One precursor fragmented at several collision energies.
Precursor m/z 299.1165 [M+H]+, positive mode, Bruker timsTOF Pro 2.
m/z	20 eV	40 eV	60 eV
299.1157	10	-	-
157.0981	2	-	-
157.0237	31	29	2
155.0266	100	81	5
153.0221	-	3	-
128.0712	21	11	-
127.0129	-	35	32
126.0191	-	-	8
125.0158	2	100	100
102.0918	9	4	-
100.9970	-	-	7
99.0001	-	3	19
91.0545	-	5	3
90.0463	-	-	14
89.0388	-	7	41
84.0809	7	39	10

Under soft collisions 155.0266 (C8H8ClO+) leads; under hard collisions 125.0158 (C7H6Cl+) leads.
{"formula": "C14H19ClN2O3", "smiles": "COc1cc(Cl)ccc1CNC(=O)N1CCCC(O)C1", "name": "N-[(4-chloro-2-methoxyphenyl)methyl]-3-hydroxypiperidine-1-carboxamide"}
